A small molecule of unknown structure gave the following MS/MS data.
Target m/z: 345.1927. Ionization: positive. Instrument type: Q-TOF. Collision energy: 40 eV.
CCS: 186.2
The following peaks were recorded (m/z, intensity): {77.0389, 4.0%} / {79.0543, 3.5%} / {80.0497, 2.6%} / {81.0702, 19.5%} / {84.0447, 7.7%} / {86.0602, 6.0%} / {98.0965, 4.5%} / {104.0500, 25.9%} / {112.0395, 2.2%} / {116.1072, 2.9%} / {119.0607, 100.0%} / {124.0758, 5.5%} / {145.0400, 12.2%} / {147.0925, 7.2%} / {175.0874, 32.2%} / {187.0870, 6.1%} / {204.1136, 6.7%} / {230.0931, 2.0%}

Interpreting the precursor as [M+H]+ gives M = 345.1927 - 1.0073, i.e. 344.1854 Da.
Mass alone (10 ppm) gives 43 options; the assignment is C18H24N4O3, error +1.7 ppm, RDBE 9.
How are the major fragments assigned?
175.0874 C10H11N2O+, loss of C8H14N2O2
147.0925 C9H11N2+, loss of C9H14N2O3
145.0400 C8H5N2O+, loss of C10H20N2O2
119.0607 C7H7N2+, loss of C11H18N2O3
104.0500 C7H6N+, loss of C11H19N3O3
84.0447 C4H6NO+, loss of C14H19N3O2
81.0702 C6H9+, loss of C12H16N4O3
The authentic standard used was 3-[(3-hydroxycyclopentyl)methyl]-1-[2-(3-phenyl-1,2,4-oxadiazol-5-yl)propyl]urea, C18H24N4O3, SMILES CC(CNC(=O)NCC1CCC(O)C1)c1nc(-c2ccccc2)no1.
